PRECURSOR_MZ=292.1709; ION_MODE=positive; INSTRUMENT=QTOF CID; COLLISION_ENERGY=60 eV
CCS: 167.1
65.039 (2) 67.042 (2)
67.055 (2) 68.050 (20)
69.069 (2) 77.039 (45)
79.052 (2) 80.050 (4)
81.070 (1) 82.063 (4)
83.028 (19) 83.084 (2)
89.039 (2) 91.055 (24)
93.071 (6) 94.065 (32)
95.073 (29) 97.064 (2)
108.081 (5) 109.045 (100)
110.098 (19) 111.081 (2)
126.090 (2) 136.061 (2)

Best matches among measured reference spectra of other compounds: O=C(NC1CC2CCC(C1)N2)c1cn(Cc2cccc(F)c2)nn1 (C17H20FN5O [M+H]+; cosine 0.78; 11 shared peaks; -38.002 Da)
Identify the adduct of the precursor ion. [M+H-H2O]+
Which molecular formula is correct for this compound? C17H24FNO3
Annotated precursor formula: C17H23FNO2+
Label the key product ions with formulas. 110.098 C7H12N+, 109.045 C7H6F+, 108.081 C7H10N+, 95.073 C6H9N+, 94.065 C6H8N+, 80.050 C5H6N+, 77.039 C6H5+, 68.050 C4H6N+
List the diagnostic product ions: 109.045 = fluorobenzyl, 77.039 = phenyl
Proposed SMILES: C1(C)(C)C(OCC)CC1(O)CNC(=O)Cc1cccc(F)c1
